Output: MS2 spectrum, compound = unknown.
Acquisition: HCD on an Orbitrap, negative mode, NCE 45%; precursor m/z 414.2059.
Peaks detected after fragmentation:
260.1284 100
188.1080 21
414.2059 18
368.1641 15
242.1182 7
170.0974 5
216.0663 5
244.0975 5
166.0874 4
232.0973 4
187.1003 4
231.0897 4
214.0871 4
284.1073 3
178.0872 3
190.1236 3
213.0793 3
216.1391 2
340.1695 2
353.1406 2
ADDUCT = [M-H]-
FORMULA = C27H29NO3
GROUPS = ester, ketone, benzene ring
NAME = ITD-1
SMILES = CCOC(=O)C1=C(C)NC2=C(C(=O)CC(C)(C)C2)C1c1ccc(-c2ccccc2)cc1
